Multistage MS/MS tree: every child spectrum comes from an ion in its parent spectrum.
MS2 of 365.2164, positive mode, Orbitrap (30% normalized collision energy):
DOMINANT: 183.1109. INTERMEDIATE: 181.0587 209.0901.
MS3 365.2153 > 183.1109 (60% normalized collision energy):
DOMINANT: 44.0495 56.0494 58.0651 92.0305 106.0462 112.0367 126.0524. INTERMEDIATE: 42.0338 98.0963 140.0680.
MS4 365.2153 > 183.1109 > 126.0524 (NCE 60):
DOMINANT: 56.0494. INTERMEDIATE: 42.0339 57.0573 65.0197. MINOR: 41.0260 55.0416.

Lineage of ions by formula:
C16H28F3N4O2+ -(C9H14N2O2)-> C7H14F3N2+ -(C3H7N)-> C4H7F3N+
State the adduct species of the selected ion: [M+H]+
Based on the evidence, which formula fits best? C16H27F3N4O2
Give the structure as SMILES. CC(=O)N1CCC(CNC(=O)N2CCCN(CC(F)(F)F)CC2)CC1
